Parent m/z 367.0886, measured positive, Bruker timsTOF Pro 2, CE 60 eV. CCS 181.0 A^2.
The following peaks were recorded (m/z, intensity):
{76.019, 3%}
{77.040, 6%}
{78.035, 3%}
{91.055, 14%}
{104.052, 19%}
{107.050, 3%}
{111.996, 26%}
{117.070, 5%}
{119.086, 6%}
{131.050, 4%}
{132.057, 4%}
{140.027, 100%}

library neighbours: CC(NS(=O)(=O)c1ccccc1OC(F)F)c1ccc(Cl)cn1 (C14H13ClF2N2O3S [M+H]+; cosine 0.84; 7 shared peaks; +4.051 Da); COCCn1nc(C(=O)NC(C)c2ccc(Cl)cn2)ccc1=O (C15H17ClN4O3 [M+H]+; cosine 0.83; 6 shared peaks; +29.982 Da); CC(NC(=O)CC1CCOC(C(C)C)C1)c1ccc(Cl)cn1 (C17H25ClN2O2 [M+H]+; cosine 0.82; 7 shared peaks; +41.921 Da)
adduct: [M+H]+
candidate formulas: C7H15Cl2F3N10 (+0.8 ppm), C17H19ClN2O3S (+2.3 ppm), C8H15F4N6O4P (-4.2 ppm), C12H17ClF2N6OS (-7.6 ppm), C12H24Cl2O8 (-9.6 ppm); 152 CHNOPSFCl formulas within 10 ppm
formula: C17H19ClN2O3S
fragments: 140.027 C7H7ClN+, 111.996 C5H3ClN+, 91.055 C7H7+
smiles: CC(NS(=O)(=O)c1cccc2c1OC(C)(C)C2)c1ccc(Cl)cn1
